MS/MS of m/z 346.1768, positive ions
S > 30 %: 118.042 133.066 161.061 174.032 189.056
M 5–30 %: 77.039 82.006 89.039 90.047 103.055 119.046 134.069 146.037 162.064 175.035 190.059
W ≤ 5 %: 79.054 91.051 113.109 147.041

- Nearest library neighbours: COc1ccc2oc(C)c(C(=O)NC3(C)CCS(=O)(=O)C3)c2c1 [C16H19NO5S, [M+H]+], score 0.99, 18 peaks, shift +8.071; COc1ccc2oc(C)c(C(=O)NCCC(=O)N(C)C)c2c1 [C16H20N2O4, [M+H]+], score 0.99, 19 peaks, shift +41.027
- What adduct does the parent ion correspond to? [M+H]+
- Molecular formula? C18H23N3O4
- Calculated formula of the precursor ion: C18H24N3O4+
- Interpreted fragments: 189.056 C11H9O3+; 161.061 C10H9O2+; 133.066 C9H9O+; 103.055 C8H7+; 79.054 C6H7+; 77.039 C6H5+
- Moieties: amide; methoxy; tertiary amine; benzene ring; piperazine; furan
- Canonical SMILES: Cc1oc2ccc(OC)cc2c1C(=O)N1CCN(C(C)C(N)=O)CC1
- MS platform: Bruker timsTOF Pro 2
- CE: 60 eV
- Collision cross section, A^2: 188.0
